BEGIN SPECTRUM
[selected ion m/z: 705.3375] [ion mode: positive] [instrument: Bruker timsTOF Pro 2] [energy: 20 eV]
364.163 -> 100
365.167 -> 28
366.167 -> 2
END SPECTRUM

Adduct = [2M+Na]+
Formula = C19H23N3O3
Precursor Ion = C38H46N6NaO6+
